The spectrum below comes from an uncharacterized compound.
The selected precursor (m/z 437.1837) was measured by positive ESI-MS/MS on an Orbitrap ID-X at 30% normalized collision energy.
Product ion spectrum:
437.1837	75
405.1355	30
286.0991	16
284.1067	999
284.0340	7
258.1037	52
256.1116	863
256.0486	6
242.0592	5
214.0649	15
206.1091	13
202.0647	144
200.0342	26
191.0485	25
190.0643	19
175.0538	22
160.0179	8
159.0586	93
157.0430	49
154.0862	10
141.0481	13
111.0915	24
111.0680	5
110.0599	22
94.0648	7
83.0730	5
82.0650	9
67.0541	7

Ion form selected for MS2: [M+H]+. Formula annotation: C20H28N4O5S. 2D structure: COc1cc(NC(=O)C2CCN(S(=O)(=O)c3cn(C(C)C)cn3)CC2)cc(OC)c1. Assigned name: N-(3,5-DIMETHOXYPHENYL)-1-{[1-(PROPAN-2-YL)-1H-IMIDAZOL-4-YL]SULFONYL}PIPERIDINE-4-CARBOXAMIDE.
